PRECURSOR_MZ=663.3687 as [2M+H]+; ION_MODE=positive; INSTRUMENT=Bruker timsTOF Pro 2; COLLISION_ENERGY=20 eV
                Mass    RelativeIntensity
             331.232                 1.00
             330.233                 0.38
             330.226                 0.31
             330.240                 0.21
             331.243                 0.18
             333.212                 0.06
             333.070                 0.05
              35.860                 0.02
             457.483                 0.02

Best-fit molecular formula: C17H22FN5O
Precursor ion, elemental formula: C34H45F2N10O2+
Total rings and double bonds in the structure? 9
